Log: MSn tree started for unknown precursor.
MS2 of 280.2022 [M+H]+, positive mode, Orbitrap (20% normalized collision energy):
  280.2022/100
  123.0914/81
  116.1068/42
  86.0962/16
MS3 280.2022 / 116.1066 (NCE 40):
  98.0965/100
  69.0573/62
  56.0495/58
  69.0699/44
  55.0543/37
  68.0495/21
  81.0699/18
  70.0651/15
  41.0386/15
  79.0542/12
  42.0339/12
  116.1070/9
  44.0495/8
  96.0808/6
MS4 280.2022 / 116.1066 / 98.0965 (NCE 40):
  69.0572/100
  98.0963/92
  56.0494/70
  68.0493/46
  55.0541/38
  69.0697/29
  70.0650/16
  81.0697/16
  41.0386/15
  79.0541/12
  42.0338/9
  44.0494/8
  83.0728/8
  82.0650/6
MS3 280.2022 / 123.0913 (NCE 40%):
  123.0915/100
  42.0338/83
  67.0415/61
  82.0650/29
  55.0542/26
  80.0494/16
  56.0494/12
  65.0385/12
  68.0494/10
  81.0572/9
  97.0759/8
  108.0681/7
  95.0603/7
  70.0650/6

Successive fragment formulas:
C15H26N3O2+, minus C9H12N2O gives C6H14NO+, minus H2O gives C6H12N+
C15H26N3O2+, minus C8H15NO2 gives C7H11N2+
1. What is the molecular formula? C15H25N3O2
2. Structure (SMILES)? CCC1CN(C(=O)CC(C)c2c(C)n[nH]c2C)CC1O
3. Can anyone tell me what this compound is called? 3-(3,5-dimethyl-1H-pyrazol-4-yl)-1-(3-ethyl-4-hydroxypyrrolidin-1-yl)butan-1-one
